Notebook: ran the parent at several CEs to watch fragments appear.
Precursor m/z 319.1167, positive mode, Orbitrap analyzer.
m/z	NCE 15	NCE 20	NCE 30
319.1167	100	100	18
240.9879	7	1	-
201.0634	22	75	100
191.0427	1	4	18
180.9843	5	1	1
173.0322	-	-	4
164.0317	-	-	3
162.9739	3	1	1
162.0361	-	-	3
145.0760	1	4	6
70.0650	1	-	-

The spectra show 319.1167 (C16H14F3N4+) as the strongest signal at low energy, with 201.0634 (C9H8F3N2+) taking its place at high energy.
Precursor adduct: [M+H]+
Identify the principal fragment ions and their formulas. 201.0634 C9H8F3N2+
Candidate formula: C16H13F3N4
Structure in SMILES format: c1nc2ccccc2n1C1CN(c2cccc(C(F)(F)F)n2)C1
